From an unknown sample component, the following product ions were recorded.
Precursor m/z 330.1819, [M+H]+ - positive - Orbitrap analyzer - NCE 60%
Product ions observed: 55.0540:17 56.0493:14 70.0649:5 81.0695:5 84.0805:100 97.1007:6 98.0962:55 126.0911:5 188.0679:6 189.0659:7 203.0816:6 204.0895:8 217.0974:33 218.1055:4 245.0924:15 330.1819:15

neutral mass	329.1739
fragments	245.0924 C13H13N2O3+, 217.0974 C12H13N2O2+, 204.0895 C11H12N2O2+, 189.0659 C10H9N2O2+, 98.0962 C6H12N+, 84.0805 C5H10N+, 56.0493 C3H6N+, 55.0540 C4H7+
neutral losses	C5H11N (piperidine) to 245.0924
formula	C18H23N3O3
smiles	CCc1nc2cc3c(cc2n1CC(=O)N1CCCCC1)OCCO3
